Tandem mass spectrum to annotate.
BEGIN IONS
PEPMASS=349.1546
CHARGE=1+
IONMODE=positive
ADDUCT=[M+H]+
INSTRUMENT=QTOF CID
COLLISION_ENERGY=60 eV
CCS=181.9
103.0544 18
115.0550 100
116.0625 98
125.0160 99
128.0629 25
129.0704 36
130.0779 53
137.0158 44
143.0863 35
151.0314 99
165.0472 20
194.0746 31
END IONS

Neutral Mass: 348.1465
Precursor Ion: C16H22ClN6O+
Diagnostic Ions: 125.0160 = chlorobenzyl
Formula: C16H21ClN6O
Groups: urea; benzene ring; piperidine; aryl chloride
Smiles: O=C(NCc1nnn(C)n1)N1CCC(C)(c2ccc(Cl)cc2)CC1
Name: 4-(4-chlorophenyl)-4-methyl-N-[(2-methyl-2H-1,2,3,4-tetrazol-5-yl)methyl]piperidine-1-carboxamide
